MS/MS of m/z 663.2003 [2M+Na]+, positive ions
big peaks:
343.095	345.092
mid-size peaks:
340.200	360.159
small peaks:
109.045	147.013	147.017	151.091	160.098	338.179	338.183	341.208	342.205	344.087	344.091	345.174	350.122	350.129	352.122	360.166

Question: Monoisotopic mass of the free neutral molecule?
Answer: 320.1040
Question: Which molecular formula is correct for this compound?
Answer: C15H17ClN4O2
Question: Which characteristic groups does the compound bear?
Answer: amide, aniline nitrogen, benzene ring, piperazine, aryl chloride
Question: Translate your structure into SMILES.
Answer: o1c(C)nnc1CC(=O)N1CCN(c2cccc(Cl)c2)CC1
Question: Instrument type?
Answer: Bruker timsTOF Pro 2
Question: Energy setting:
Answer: stepped 20/40/60 eV
Question: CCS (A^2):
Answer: 254.4
